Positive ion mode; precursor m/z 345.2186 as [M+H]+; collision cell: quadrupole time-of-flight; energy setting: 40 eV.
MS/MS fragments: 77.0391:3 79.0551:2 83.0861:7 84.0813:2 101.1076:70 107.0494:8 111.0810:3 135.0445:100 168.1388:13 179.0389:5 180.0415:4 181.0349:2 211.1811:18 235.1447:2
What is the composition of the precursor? C20H29N2O3+. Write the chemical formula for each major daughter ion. 211.1811 C12H23N2O+, 168.1388 C10H18NO+, 135.0445 C8H7O2+, 107.0494 C7H7O+, 101.1076 C5H13N2+. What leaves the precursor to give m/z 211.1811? C8H6O2. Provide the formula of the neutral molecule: C20H28N2O3. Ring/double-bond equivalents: 8. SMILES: Cc1ccc(O)c(C(=O)N2CCCN(C(=O)CC3CCCC3)CC2)c1.
